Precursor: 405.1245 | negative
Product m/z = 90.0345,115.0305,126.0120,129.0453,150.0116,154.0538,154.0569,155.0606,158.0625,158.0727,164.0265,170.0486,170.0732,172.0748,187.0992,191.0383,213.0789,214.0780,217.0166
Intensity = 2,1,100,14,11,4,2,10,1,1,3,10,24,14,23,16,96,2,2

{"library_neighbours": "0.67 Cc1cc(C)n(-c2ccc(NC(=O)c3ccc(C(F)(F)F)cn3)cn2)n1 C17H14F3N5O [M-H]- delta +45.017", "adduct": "[M-H]-", "neutral_mass": "406.1309", "formula": "C21H19ClN6O", "precursor_ion": "C21H18ClN6O-", "fragments": "213.0789 C11H9N4O-; 187.0992 C10H11N4-; 170.0732 C10H8N3-", "smiles": "Cc1nc(-c2ccc(C)c(NC(=O)c3cnn(-c4cccc(Cl)c4)c3C)c2)n[nH]1", "instrument": "Bruker timsTOF Pro 2", "collision_energy": "60 eV", "ccs": "208.4"}
